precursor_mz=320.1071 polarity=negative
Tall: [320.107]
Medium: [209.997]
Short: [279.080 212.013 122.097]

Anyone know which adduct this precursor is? [M-H]-
Neutral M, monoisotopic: 321.1147
Candidate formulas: C15H19N3O3S (-1.0 ppm), C10H22F2NO6P (-2.8 ppm), C9H22Cl2FN5O2 (+2.9 ppm), C10H19F4N3O2S (+3.0 ppm); 28 CHNOPSFCl formulas within 5 ppm
MolecularFormula: C15H19N3O3S
What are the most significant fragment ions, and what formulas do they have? 279.080 C13H15N2O3S-; 209.997 C7H4N3O3S-
Determine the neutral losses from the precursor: C2H3N (acetonitrile) to 279.080
From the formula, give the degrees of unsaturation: 8
Elucidated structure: Cc1noc2ncc(S(=O)(=O)NCCC3=CCCCC3)cc12
Which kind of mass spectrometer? Orbitrap ID-X
Collision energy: 20% (normalized)
